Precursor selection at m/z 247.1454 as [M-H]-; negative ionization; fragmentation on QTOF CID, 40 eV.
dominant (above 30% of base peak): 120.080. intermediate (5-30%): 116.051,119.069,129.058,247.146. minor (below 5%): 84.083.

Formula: C14H20N2O2
Smiles: CCC(C(=O)O)N1CCN(C)c2ccccc2C1
